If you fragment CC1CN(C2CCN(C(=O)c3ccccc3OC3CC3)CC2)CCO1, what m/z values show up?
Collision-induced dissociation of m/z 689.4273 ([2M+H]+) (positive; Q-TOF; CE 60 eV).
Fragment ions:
161.0599:100[C10H9O2+] 133.0646:22[C9H9O+] 117.0707:22[C9H9+] 115.0541:19[C9H7+] 133.0313:15 126.1287:13[C8H16N+] 98.0968:13[C6H12N+] 345.2187:10[C20H29N2O3+] 105.0703:7[C8H9+]
Ion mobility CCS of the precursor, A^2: 264.8
